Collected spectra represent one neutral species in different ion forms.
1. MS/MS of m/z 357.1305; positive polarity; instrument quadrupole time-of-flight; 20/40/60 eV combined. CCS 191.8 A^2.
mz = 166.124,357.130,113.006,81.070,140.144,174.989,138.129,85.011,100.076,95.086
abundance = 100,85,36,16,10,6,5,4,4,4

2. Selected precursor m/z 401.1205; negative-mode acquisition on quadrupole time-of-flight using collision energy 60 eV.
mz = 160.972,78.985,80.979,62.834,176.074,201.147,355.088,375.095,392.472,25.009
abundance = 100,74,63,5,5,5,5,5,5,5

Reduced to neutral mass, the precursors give 356.1232 from 357.1305 as [M+H]+, 356.1223 from 401.1205 as [M+HCOO]-.
{"formula": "C16H24N2O3S2", "fragments": "from the [M+HCOO]- precursor, 160.972 C5H5O2S2-; 80.979 C4HS-; 78.985 CH3O2S-; 25.009 C2H-", "smiles": "CS(=O)(=O)c1ccc(CNC(=O)N2CCC(C3CCCC3)C2)s1", "name": "3-cyclopentyl-N-[(5-methanesulfonylthiophen-2-yl)methyl]pyrrolidine-1-carboxamide"}
